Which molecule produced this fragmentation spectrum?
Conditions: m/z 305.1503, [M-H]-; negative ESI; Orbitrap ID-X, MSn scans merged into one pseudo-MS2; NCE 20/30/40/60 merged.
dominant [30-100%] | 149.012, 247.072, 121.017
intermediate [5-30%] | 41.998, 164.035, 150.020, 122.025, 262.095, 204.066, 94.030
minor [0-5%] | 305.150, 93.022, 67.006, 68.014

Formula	C16H22N2O4
Smiles	COc1cc(NC(=O)C2CCCC(=O)N2)ccc1OC(C)C
